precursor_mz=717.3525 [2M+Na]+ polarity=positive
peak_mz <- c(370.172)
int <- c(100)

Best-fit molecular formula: C16H24F3N3O2. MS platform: Bruker timsTOF Pro 2. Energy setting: 20 eV. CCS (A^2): 257.6.
